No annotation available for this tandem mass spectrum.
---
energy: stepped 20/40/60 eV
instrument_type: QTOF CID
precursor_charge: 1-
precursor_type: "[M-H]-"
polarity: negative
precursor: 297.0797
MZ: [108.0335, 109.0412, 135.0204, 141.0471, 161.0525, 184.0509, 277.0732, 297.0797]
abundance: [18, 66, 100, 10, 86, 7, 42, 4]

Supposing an [M-H]- ion, M works out to 297.0797 + 1.0073 = 298.0870 Da.
43 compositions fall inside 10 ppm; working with C15H11FN4O2 (+1.3 ppm; RDBE 12).
The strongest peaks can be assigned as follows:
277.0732 C15H9N4O2-, loss of hydrogen fluoride (FH)
161.0525 C9H6FN2-, loss of C6H4N2O2
135.0204 C6H3N2O2-, loss of C9H7FN2
109.0412 C5H5N2O-, loss of C10H5FN2O
108.0335 C5H4N2O-, loss of C10H6FN2O
The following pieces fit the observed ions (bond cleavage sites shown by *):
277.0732 *c1ccccc1-c1n[nH]cc1C(=O)Nc1ccncc1O
161.0525 *c1c[nH]nc1-c1ccccc1F
135.0204 *C(=O)Nc1ccncc1O
109.0412 *Nc1ccncc1O
Assigned: 3-(2-fluorophenyl)-N-(3-hydroxypyridin-4-yl)-1H-pyrazole-4-carboxamide / C15H11FN4O2 / O=C(Nc1ccncc1O)c1c[nH]nc1-c1ccccc1F
